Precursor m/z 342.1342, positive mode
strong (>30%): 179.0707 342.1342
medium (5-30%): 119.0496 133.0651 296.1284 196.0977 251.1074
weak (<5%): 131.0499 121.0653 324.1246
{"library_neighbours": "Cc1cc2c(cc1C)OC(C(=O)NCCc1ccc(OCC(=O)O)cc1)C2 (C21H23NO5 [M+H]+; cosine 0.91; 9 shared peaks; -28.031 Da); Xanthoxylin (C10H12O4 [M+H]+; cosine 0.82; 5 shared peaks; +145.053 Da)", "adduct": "[M+H]+", "neutral_mass": "341.1263", "candidate_formulas": "C10H21FN5O5P (+1.4 ppm), C19H19NO5 (+1.8 ppm), C9H20FN7O4S (-3.6 ppm), C17H24FNOS2 (-4.1 ppm), C8H20F4N5O3P (+8.6 ppm); 58 CHNOPSFCl formulas within 10 ppm", "formula": "C19H19NO5", "fragments": "296.1284 C18H18NO3+, 251.1074 C17H15O2+, 196.0977 C10H14NO3+, 179.0707 C10H11O3+, 133.0651 C9H9O+, 131.0499 C9H7O+, 121.0653 C8H9O+, 119.0496 C8H7O+", "smiles": "C1(C(=O)NCCc2ccc(OCC(=O)O)cc2)Cc2ccccc2O1", "instrument": "Bruker timsTOF Pro 2", "collision_energy": "20 eV", "ccs": "175.4"}
